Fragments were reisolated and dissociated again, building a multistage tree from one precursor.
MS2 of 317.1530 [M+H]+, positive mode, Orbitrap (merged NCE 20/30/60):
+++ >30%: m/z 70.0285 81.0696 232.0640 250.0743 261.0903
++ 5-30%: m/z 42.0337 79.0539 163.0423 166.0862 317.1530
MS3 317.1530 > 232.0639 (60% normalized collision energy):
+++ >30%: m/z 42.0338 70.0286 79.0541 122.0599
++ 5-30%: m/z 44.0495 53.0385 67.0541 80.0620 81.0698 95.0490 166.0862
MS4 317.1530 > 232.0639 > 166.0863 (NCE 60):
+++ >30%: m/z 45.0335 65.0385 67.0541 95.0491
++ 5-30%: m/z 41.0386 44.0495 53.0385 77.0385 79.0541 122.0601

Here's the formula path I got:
C14H25N2O4S+ -(C5H11N)-> C9H14NO4S+ -(H2O2S)-> C9H12NO2+
formula	C14H24N2O4S
name	N-(3-methylbut-2-en-1-yl)-9,9-dioxo-1-oxa-9lambda6-thia-4-azaspiro[5.5]undecane-4-carboxamide
smiles	CC(C)=CCNC(=O)N1CCOC2(CCS(=O)(=O)CC2)C1
